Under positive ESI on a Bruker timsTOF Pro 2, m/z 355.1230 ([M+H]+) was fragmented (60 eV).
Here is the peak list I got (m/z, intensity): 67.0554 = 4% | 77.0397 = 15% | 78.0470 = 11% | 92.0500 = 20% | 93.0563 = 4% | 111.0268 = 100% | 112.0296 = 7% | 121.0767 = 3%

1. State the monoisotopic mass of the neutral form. 354.1150
2. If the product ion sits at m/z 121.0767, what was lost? C11H10N2O2S
3. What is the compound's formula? C18H18N4O2S
4. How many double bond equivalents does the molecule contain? 12
5. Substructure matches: lactam; pyridine; thiophene
6. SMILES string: Cc1ccc(Cc2noc(C3CC(=O)N(Cc4ccccn4)C3)n2)s1
